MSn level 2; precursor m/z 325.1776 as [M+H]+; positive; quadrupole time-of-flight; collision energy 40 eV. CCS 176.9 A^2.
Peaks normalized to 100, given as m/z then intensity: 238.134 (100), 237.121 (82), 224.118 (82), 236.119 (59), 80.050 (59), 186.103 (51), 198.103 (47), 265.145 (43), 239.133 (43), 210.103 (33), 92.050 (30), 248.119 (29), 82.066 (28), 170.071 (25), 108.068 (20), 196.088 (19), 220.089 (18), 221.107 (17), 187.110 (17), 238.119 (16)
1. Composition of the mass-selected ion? C17H21N6O+
2. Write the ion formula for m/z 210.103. C13H12N3+
3. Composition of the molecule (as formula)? C17H20N6O
4. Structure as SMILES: COC1CN(c2nc3c(cc2C#N)CCCC3)CC1c1c[nH]nn1
